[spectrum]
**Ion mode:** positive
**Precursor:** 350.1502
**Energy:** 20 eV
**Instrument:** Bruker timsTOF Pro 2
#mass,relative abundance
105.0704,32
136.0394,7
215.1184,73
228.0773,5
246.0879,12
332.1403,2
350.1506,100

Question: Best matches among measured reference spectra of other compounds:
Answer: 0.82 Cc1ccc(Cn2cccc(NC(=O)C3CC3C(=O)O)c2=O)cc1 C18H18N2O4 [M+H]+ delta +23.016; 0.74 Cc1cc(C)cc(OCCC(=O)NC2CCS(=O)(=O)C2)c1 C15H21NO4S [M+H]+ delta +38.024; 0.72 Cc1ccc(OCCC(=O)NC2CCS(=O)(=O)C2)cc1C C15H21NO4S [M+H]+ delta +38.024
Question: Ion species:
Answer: [M+H]+
Question: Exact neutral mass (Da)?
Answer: 349.1426
Question: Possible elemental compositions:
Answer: C20H19N3O3 (+0.8 ppm), C10H20FN9O2S (-4.4 ppm), C15H25FNO5P (-7.2 ppm), C16H23N5S2 (+9.8 ppm); 65 CHNOPSFCl formulas within 10 ppm
Question: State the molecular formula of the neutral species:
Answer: C20H19N3O3
Question: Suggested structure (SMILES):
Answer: Cc1ccc(Cn2cccc(NC(=O)c3c[nH]c(C)cc3=O)c2=O)cc1
